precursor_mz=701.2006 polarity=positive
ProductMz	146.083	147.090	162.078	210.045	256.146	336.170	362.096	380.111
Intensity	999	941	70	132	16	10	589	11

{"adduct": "[2M+Na]+", "formula": "C15H18FN3O3S", "rdbe": "8", "smiles": "CC(C)Cn1cnc(S(=O)(=O)N2CCOc3ccc(F)cc32)c1", "name": "6-fluoro-4-{[1-(2-methylpropyl)-1H-imidazol-4-yl]sulfonyl}-3,4-dihydro-2H-1,4-benzoxazine", "instrument": "Bruker timsTOF Pro 2", "collision_energy": "60 eV", "ccs": "249.4"}
